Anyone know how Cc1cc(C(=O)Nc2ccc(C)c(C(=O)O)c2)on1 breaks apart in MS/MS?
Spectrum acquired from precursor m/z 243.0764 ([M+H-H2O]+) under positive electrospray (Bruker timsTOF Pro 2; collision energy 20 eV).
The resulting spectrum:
# tall
82.0290 [C4H4NO+]; 110.0241 [C5H4NO2+]; 160.0398 [C9H6NO2+]; 215.0816 [C12H11N2O2+]; 243.0766 [C13H11N2O3+]
# medium
132.0449 [C8H6NO+]; 146.0602 [C9H8NO+]; 174.0556
CCS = 154.4
